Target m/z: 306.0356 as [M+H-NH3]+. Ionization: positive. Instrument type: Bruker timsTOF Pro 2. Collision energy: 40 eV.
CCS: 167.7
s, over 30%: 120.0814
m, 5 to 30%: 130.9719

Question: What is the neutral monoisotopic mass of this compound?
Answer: 322.0543
Question: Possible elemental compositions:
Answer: C15H15ClN2O2S (+1.9 ppm), C20H12ClFO (-3.7 ppm), C16H7F5N2 (+6.0 ppm), C14H12FN2O4P (+9.3 ppm); 96 CHNOPSFCl formulas within 10 ppm
Question: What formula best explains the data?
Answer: C15H15ClN2O2S
Question: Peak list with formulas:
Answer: 130.9719 C5H4ClS+, 120.0814 C8H10N+
Question: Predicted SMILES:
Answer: c1cccc(C(C)(NC(=O)Cc2ccc(Cl)s2)C(N)=O)c1
